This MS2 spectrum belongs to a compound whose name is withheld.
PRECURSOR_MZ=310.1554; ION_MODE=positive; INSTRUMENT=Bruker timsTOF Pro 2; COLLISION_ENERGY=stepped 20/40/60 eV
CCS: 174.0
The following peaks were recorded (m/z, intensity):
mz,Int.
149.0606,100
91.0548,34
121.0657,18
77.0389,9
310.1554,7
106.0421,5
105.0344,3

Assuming [M+H]+, subtracting the adduct gives 310.1554 - 1.0073 = 309.1481 Da for the neutral.
Taking C18H19N3O2 from the 27 candidates at 10 ppm (+1.3 ppm error, RDBE 11).
Candidate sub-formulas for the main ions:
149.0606 C9H9O2+, loss of C9H11N3
121.0657 C8H9O+, loss of C10H11N3O
91.0548 C7H7+, loss of C11H13N3O2
77.0389 C6H5+, loss of C12H15N3O2; phenyl
Fragment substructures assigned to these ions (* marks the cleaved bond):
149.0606 *C(=O)c1ccc(C)c(OC)c1
121.0657 *c1ccc(C)c(OC)c1
91.0548 *c1ccc(C)c(*)c1
The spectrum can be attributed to N-(2-cyanoethyl)-3-methoxy-4-methyl-N-[(pyridin-2-yl)methyl]benzamide, C18H19N3O2, COc1cc(C(=O)N(CCC#N)Cc2ccccn2)ccc1C.
